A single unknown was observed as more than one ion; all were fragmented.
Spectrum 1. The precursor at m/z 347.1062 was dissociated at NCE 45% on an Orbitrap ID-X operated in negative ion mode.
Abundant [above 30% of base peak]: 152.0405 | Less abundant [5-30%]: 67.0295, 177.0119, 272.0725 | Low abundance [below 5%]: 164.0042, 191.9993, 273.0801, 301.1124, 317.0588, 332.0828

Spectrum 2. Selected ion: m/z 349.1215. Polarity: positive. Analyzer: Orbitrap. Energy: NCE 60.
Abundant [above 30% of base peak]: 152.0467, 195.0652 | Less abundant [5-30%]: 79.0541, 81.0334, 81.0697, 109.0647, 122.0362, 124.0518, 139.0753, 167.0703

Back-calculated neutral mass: 348.1135 from 347.1062 as [M-H]-, 348.1142 from 349.1215 as [M+H]+.
Q: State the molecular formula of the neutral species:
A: C17H20N2O4S
Q: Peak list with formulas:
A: from the [M-H]- precursor, 317.0588 C15H13N2O4S-, 272.0725 C15H14NO2S-, 164.0042 C7H4N2OS-, 152.0405 C7H8N2S-
Q: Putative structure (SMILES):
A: COc1cc(C(=O)Nc2nc3c(s2)CCCC3)cc(OC)c1OC
